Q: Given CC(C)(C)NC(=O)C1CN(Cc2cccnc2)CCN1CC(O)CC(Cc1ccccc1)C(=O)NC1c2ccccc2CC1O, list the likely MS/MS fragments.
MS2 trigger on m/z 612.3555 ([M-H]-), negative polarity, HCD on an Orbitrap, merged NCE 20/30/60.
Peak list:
612.354 23 C36H46N5O4-
594.346 4
463.271 36 C27H35N4O3-
275.187 100 C15H23N4O-
167.118 5 C9H15N2O-
162.092 5 C10H12NO-
155.118 10 C8H15N2O-
148.076 12 C9H10NO-
130.065 14 C9H8N-
119.061 16 C7H7N2-
92.050 27 C6H6N-
91.055 4 C7H7-
